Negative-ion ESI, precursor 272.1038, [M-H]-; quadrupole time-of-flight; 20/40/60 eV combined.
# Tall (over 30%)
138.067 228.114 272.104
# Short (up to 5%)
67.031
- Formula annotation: C14H15N3O3
- Which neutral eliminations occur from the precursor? CO2 (carbon dioxide) to 228.114
- functional_groups: carboxylic acid; amide; benzene ring; pyrazole
- Elucidated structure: CC(C(=O)NCc1ccc(C(=O)O)cc1)n1cccn1
